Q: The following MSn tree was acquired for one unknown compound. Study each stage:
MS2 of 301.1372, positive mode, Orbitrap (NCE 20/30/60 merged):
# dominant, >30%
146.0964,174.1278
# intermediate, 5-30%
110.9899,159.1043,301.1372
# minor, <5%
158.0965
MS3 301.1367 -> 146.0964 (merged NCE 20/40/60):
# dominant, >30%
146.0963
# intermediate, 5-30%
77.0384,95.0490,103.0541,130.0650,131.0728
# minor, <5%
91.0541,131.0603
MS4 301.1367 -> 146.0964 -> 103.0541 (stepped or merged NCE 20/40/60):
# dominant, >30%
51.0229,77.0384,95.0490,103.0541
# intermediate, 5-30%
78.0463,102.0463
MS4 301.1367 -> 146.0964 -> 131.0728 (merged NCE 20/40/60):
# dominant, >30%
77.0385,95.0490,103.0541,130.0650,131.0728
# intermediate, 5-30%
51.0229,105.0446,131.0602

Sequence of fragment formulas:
C17H21N2OS+ -(C7H9NOS)-> C10H12N+ -(C2H5N)-> C8H7+
C17H21N2OS+ -(C7H9NOS)-> C10H12N+ -(CH3)-> C9H9N+
1. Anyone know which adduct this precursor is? [M+H]+
2. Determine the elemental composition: C17H20N2OS
3. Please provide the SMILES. CN1CCCc2cc(CCNC(=O)c3cccs3)ccc21
